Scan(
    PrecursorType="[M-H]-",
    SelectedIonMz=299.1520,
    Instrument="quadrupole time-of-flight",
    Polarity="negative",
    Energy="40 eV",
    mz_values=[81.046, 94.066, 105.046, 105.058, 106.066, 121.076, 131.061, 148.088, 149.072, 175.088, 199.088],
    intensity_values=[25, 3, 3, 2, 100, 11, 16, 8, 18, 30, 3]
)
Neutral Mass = 300.1586
Formula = C16H20N4O2
Smiles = Cc1cnn(C2C(O)CC2NC(=O)c2[nH]ccc2C2CC2)c1
